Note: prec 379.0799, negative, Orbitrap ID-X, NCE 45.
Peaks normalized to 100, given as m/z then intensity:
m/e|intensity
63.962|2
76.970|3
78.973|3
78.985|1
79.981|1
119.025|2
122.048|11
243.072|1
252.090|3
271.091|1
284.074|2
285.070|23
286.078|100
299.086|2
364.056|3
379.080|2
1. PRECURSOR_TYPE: [M-H]-
2. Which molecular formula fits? C17H20N2O4S2
3. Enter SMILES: COc1ccc(NC(=O)c2csc3c2CCCC3)cc1NS(C)(=O)=O
